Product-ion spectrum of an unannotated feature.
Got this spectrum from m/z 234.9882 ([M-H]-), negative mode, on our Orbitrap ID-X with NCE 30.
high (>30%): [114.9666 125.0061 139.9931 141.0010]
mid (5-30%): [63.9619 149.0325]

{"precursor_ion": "C8H5F2O4S-", "formula": "C8H6F2O4S", "rdbe": "5", "smiles": "O=S(=O)(c1ccc(C(=O)O)cc1)C(F)F"}
